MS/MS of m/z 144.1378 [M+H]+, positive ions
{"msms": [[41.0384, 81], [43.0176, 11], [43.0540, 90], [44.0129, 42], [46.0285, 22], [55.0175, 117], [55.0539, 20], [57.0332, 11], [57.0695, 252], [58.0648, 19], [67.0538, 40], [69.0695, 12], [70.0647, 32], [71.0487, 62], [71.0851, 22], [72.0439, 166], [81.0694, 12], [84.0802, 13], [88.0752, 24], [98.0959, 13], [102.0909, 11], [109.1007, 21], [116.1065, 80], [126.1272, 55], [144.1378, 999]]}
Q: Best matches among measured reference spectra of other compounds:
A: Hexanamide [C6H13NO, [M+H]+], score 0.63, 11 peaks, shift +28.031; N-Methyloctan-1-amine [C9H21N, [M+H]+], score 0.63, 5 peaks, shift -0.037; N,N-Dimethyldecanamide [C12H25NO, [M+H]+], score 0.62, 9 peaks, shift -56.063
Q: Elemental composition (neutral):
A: C8H17NO
Q: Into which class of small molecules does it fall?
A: Carboximidic acids and derivatives / Carboximidic acids
Q: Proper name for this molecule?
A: Valpromide
Q: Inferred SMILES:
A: CCCC(CCC)C(N)=O
Q: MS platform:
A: Orbitrap ID-X
Q: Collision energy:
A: stepped or merged NCE 20/30/60
